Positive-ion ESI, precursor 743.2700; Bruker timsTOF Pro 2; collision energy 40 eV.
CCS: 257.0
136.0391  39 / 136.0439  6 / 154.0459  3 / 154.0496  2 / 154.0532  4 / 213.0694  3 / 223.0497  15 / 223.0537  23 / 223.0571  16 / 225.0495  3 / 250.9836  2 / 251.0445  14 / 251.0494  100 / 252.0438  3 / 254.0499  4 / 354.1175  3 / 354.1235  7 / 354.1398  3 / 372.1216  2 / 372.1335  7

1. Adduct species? [2M+H]+
2. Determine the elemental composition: C19H21N3O3S
3. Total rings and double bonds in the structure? 11
4. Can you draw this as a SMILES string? Cc1ccc(C(=O)N2CSCC2C(=O)Nc2ccc(C)c(C)c2)c(=O)[nH]1
